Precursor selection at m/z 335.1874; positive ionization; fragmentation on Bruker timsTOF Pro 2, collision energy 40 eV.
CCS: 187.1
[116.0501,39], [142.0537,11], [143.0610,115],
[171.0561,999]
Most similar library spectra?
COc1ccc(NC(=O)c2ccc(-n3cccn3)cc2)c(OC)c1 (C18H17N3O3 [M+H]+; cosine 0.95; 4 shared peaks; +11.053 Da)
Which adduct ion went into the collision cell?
[M+H]+
Monoisotopic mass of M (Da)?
334.1794
Formula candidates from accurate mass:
C12H24ClFN8 (+1.4 ppm), C9H25ClF2N8O (-2.0 ppm), C20H22N4O (+2.3 ppm); 31 CHNOPSFCl formulas within 10 ppm
Which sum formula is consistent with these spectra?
C20H22N4O
Composition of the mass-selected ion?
C20H23N4O+
Suggested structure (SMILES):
CN(C)C(CNC(=O)c1ccc(-n2cccn2)cc1)c1ccccc1
